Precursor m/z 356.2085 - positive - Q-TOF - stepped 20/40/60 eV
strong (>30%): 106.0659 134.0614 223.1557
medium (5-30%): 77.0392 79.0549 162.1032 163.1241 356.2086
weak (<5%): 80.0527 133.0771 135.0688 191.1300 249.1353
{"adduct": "[M+H]+", "formula": "C19H25N5O2", "precursor_ion": "C19H26N5O2+", "smiles": "COCc1n[nH]c(C2CN(C(=O)c3cc[nH]c3C3CC3)CC2C2CC2)n1"}
